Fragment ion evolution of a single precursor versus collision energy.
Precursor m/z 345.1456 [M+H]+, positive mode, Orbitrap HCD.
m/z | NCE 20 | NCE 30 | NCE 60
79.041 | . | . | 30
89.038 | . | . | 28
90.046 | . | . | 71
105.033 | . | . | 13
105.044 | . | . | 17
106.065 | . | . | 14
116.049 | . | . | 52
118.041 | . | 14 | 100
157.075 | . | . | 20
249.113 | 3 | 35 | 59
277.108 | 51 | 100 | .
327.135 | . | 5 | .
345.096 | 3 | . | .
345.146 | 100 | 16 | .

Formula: C19H16N6O. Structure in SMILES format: O=C(Nc1cc(-c2ccncc2)[nH]n1)c1ccc(Cn2cccn2)cc1.
